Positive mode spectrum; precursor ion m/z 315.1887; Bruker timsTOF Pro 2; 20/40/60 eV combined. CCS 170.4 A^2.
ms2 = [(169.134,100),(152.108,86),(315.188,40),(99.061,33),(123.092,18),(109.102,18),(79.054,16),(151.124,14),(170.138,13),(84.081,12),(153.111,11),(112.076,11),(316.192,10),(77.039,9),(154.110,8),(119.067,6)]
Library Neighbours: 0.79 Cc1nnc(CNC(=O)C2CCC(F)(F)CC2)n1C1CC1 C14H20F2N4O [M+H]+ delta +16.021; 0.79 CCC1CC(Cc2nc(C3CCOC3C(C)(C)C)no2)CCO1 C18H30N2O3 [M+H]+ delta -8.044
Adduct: [M+H]+
Formula: C16H24F2N2O2
Fragments: 169.134 C9H17N2O+; 109.102 C8H13+; 99.061 C6H8F+
Rdbe: 5
Smiles: c1(C2CCCC(F)(F)C2)nc(C2CCOC2C(C)(C)C)no1
